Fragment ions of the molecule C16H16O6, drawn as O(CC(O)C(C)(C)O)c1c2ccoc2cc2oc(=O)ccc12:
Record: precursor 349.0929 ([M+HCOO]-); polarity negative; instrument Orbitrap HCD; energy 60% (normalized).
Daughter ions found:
Moderate (5-30%)	201.0183
Major (above 30% of base peak)	44.9977
